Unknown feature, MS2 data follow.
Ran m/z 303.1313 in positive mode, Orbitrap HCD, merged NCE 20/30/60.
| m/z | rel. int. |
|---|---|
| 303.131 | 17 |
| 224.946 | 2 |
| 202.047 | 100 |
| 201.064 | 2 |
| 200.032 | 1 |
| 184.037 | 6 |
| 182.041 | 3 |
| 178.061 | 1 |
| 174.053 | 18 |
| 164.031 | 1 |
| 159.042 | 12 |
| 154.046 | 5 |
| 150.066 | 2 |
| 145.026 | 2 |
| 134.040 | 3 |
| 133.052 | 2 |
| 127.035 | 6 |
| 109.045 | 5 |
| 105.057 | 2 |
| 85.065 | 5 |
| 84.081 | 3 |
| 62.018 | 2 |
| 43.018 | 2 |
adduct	[M+H]+
neutral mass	302.1242
fragments	202.047 C9H7F3NO+; 174.053 C8H7F3N+; 159.042 C8H6F3+
formula	C14H17F3N2O2
smiles	CNc1ccc(C(F)(F)F)cc1C(=O)NC1(C)CCOC1
name	2-(methylamino)-N-(3-methyloxolan-3-yl)-5-(trifluoromethyl)benzamide
